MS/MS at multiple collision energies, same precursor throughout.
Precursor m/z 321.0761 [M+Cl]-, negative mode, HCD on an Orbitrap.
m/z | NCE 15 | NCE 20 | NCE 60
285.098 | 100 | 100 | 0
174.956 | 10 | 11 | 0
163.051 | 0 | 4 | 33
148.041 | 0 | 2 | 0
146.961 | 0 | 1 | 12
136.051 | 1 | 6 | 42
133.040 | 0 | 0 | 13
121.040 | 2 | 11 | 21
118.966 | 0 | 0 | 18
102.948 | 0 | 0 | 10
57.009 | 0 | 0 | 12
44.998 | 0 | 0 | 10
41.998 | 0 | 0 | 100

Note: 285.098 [C14H13N4O3-] is the top peak at low CE, replaced by 41.998 [CNO-] once the energy is high.
{"fragments": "285.098 C14H13N4O3-; 41.998 CNO-", "formula": "C14H14N4O3", "name": "Pyridoxal isonicotinoyl hydrazone", "smiles": "Cc1ncc(CO)c(C=NNC(=O)c2ccncc2)c1O"}
